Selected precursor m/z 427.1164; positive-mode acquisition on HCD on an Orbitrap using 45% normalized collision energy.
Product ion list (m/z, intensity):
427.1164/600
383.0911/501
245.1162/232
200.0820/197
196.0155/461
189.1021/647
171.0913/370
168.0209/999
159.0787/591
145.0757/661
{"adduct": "[M+H]+", "precursor_ion": "C21H20ClN4O4+", "formula": "C21H19ClN4O4", "rdbe": "14", "smiles": "O=C1COc2ccc(Cl)cc2N1Cc1nc(-c2ccc(N3CCOCC3)cc2)no1", "name": "6-CHLORO-4-({3-[4-(MORPHOLIN-4-YL)PHENYL]-1,2,4-OXADIAZOL-5-YL}METHYL)-3,4-DIHYDRO-2H-1,4-BENZOXAZIN-3-ONE"}
